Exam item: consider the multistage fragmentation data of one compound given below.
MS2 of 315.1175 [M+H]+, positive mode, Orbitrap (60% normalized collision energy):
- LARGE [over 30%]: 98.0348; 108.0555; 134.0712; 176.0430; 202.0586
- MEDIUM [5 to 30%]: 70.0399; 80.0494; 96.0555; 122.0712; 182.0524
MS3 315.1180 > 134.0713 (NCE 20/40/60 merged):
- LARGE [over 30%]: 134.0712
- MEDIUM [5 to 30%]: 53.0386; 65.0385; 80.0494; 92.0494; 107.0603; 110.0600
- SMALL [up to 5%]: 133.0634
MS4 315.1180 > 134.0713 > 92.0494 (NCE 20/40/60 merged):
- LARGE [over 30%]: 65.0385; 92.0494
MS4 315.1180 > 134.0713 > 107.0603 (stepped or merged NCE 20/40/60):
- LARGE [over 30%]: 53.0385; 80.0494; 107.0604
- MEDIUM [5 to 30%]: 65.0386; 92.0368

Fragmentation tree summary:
C12H14F3N6O+ -(C5H6F3N3O)-> C7H8N3+ -(CH2N2)-> C6H6N+
C12H14F3N6O+ -(C5H6F3N3O)-> C7H8N3+ -(CHN)-> C6H7N2+
1. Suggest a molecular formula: C12H13F3N6O
2. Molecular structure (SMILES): FC(F)(F)c1ccnc(NCC2CCC(c3ncn[nH]3)O2)n1
